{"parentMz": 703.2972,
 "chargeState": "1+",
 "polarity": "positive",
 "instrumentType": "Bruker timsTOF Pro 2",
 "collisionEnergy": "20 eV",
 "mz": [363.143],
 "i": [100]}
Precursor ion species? [2M+Na]+
Formula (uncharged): C18H20N4O3
Formula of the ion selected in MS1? C36H40N8NaO6+
What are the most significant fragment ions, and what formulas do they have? 363.143 C18H20N4NaO3+
double_bond_equivalents: 11
